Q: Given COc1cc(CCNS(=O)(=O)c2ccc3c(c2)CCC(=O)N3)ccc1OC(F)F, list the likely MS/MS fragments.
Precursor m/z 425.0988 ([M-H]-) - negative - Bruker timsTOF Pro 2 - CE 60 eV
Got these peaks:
```
79.981  2 [H2NO2S-]
89.040  11 [C7H5-]
109.045  4 [C7H6F-]
122.037  3 [C7H6O2-]
124.033  22 [C7H5FO-]
133.041  5
144.046  16 [C9H6NO-]
145.053  100 [C9H7NO-]
152.028  3 [C8H5FO2-]
160.064  3
161.048  40
161.072  10
209.013  2
210.023  5 [C9H8NO3S-]
225.034  13
```
